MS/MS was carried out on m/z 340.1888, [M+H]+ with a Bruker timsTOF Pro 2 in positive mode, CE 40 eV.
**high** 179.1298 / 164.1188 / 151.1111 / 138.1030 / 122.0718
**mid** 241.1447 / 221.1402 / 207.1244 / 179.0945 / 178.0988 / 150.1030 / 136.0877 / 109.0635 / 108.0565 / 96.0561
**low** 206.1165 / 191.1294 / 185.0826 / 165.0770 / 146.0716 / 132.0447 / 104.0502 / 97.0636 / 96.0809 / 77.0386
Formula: C17H21N7O
Smiles: n12c(nnc1C(C)NC(=O)Cn1nnc3ccccc31)CCCCC2
